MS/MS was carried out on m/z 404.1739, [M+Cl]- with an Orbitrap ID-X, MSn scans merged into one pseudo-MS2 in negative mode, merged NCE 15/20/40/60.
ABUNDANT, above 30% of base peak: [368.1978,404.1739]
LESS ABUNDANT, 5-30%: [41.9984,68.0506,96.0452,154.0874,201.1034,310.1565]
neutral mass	369.2052
candidate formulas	C18H31ClF3NO (-0.3 ppm), C15H28N7O2P (+0.8 ppm), C21H27N3O3 (-2.0 ppm), C15H33Cl2N5O (-4.7 ppm); 22 CHNOPSFCl formulas within 5 ppm
formula	C21H27N3O3
fragments	368.1978 C21H26N3O3-; 201.1034 C12H13N2O-; 96.0452 C5H6NO-
rdbe	10
smiles	CCc1cccc2c(CC(=O)N3CCC4(CC3)NC(=O)C(CC)O4)c[nH]c12
